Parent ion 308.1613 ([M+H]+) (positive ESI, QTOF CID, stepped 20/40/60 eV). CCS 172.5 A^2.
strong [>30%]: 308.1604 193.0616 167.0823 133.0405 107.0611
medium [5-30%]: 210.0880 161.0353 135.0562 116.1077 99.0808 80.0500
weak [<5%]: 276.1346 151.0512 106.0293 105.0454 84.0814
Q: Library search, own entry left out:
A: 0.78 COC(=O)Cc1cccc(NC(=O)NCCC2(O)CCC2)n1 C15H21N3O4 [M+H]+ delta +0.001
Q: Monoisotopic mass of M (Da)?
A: 307.1532
Q: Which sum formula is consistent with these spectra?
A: C15H21N3O4
Q: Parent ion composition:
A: C15H22N3O4+
Q: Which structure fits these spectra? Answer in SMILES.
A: C(C(=O)OC)c1cccc(NC(=O)NC2(COC)CCC2)n1
